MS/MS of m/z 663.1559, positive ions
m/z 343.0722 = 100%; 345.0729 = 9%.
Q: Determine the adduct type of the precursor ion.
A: [2M+Na]+
Q: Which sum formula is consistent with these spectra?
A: C15H16N2O4S
Q: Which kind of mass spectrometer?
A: Bruker timsTOF Pro 2
Q: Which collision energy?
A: 40 eV
Q: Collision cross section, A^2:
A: 232.7
